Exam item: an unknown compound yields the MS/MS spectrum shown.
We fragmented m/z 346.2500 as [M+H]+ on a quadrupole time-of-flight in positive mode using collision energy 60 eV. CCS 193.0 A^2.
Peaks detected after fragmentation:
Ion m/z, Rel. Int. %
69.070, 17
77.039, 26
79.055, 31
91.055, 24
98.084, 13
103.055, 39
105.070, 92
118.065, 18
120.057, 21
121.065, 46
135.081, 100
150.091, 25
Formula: C20H31N3O2
Smiles: C1(C(=O)NC(CN2CCN(C)CC2)c2ccc(OC)cc2)CCCC1
